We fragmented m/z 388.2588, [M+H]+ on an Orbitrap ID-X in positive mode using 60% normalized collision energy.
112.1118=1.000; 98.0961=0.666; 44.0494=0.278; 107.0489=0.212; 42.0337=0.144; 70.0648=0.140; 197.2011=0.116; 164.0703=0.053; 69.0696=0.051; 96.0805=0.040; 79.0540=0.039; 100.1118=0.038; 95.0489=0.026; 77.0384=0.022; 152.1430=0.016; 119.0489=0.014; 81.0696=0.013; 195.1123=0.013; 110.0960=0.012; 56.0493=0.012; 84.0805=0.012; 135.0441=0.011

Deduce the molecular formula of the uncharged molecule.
C22H33N3O3
Output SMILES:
CC1CCN(CC2CCCN(C(=O)CNC(=O)COc3ccccc3)C2)CC1
